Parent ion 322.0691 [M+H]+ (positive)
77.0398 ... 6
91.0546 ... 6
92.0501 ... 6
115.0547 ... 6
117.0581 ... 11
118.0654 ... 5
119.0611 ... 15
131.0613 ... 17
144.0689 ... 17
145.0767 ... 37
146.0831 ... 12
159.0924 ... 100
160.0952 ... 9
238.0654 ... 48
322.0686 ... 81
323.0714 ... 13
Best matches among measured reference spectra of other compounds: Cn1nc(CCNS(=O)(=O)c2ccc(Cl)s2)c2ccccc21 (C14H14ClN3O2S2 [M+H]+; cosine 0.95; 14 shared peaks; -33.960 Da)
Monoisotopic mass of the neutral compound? 321.0606
Formula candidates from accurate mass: C12H20NO3PS2 (-1.2 ppm), C10H16Cl2F3N3O (-1.3 ppm), C14H15N3O2S2 (+3.9 ppm), C9H13FN5O5P (-6.3 ppm), C15H12FNO6 (-9.5 ppm); 77 CHNOPSFCl formulas within 10 ppm
Which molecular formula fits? C14H15N3O2S2
Degree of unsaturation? 9
Does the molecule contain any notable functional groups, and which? sulfonamide, benzene ring, thiophene, pyrazole
Write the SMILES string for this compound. Cn1nc(CCNS(=O)(=O)c2cccs2)c2ccccc21
MS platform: Bruker timsTOF Pro 2
Which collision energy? 20/40/60 eV combined
CCS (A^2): 168.2
